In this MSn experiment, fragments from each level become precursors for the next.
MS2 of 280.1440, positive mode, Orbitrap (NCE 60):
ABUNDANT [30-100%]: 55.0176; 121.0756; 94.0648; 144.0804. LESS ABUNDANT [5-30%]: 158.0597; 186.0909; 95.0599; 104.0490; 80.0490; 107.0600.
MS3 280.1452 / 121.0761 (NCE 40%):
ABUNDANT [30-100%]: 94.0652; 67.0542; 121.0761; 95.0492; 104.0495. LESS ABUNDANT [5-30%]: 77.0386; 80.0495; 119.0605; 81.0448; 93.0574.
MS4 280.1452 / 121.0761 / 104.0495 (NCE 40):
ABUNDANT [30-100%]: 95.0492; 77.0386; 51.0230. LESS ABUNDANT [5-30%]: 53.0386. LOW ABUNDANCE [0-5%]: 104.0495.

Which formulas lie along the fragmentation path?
C17H18N3O+, minus C10H9NO gives C7H9N2+, minus H3N gives C7H6N+
Give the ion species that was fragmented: [M+H]+
Candidate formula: C17H17N3O
Compound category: N-alkylindoles
What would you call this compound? Ramosetron
What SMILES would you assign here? Cn1cc(C(=O)C2CCc3nc[nH]c3C2)c2ccccc21
